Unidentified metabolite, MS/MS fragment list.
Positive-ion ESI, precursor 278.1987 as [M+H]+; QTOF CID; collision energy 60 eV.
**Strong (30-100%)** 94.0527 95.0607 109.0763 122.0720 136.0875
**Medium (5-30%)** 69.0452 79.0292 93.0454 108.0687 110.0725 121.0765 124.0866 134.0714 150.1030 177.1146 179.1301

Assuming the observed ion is [M+H]+, M is 278.1987 - 1.0073 = 277.1914 Da.
7 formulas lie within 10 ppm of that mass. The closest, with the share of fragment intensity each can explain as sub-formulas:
C11H24FN5O2 +0.1 ppm, 22%
C12H28N3O2P -1.8 ppm, 22%
C14H23N5O +4.2 ppm, 100%
The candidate C14H23N5O wins on explained fragment intensity; error +4.2 ppm, RDBE 6.
Peak-by-peak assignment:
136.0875 C7H10N3+, loss of C7H14N2O
122.0720 C6H8N3+, loss of C8H16N2O
109.0763 C6H9N2+, loss of C8H15N3O
95.0607 C5H7N2+, loss of C9H17N3O
94.0527 C5H6N2+, loss of C9H18N3O
Q: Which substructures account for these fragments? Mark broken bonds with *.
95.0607 *c1ccnc(C)n1
94.0527 *c1ccnc(C)n1
This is N-methyl-4-(2-methylpyrimidin-4-yl)-N-(propan-2-yl)piperazine-1-carboxamide (C14H23N5O): Cc1nccc(N2CCN(C(=O)N(C)C(C)C)CC2)n1
